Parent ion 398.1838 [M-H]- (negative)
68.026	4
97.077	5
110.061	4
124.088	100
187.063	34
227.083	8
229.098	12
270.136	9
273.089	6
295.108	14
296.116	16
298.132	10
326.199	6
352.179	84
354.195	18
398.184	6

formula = C20H25N5O4
precursor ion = C20H24N5O4-
neutral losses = CO2 (carbon dioxide) to 354.195, CH2O2 (formic acid (or H2O + CO)) to 352.179
smiles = CC(C)(C)n1cnc(C(=O)Nc2cccc(C(=O)N3CCCCC3C(=O)O)c2)n1
instrument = Bruker timsTOF Pro 2
collision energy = 40 eV
ccs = 193.7
